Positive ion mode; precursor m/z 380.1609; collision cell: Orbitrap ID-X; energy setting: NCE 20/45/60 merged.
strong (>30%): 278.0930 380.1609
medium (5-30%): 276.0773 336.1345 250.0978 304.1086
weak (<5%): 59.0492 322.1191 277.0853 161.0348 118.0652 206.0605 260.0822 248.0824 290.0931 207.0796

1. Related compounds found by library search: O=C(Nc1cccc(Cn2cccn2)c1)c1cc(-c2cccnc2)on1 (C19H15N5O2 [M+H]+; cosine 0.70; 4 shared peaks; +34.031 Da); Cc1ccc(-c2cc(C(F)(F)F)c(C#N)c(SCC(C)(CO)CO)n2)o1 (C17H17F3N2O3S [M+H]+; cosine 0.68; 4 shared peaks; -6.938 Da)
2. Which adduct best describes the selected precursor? [M+H]+
3. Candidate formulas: C14H26F4NO4P (+0.2 ppm), C21H21N3O4 (+1.1 ppm), C14H18F5N7 (-2.0 ppm), C19H26NO5P (-3.3 ppm), C20H26ClNO4 (-3.7 ppm); 44 CHNOPSFCl formulas within 5 ppm
4. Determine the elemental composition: C21H21N3O4
5. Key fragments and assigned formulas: 336.1345 C19H18N3O3+, 278.0930 C16H12N3O2+, 276.0773 C16H10N3O2+
6. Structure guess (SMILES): C#Cc1cccc(Nc2ncnc3cc(OCCOC)c(OCCO)cc23)c1
